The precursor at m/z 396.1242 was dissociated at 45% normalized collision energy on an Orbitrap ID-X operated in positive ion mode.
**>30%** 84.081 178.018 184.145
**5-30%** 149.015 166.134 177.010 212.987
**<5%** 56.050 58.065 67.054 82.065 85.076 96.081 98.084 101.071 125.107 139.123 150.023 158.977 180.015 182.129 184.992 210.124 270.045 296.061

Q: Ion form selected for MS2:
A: [M+H]+
Q: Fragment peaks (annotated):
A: 212.987 C10H7Cl2O+, 184.145 C9H18N3O+, 177.010 C10H6ClO+, 166.134 C9H16N3+, 84.081 C5H10N+
Q: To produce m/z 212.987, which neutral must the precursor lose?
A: C9H17N3O
Q: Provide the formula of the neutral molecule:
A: C19H23Cl2N3O2
Q: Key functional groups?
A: amide, lactam, secondary amine, benzene ring, piperidine, piperazine, aryl chloride
Q: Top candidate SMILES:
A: C1NCCN(C2CCCN(C(=O)C3CC3c3ccc(Cl)cc3Cl)C2)C1=O
